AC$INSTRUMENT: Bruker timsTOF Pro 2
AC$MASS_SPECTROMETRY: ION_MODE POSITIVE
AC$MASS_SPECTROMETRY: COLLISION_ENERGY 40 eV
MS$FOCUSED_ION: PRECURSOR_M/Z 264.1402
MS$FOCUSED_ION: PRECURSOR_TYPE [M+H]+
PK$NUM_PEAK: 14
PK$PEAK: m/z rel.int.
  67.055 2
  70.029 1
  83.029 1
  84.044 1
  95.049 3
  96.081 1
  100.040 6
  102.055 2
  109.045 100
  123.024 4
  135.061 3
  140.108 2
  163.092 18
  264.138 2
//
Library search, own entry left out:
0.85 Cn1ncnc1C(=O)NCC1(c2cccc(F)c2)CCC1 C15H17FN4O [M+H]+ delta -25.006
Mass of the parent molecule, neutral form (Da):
263.1322
Proposed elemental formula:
C15H18FNO2
Fragment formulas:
163.092 C11H12F+; 109.045 C7H6F+; 100.040 C4H6NO2+; 95.049 C6H7O+
Report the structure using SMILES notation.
O=C(N1CC(O)C1)C1(c2ccc(F)cc2)CCCC1
